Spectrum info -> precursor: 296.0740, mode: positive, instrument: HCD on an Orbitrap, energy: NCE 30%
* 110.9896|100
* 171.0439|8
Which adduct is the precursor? [M+H-H2O]+. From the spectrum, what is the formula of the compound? C17H15NO3S. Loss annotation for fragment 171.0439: C6H7NS. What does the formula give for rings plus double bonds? 11. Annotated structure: O=C(NCC(O)c1ccc(-c2ccco2)cc1)c1cccs1.
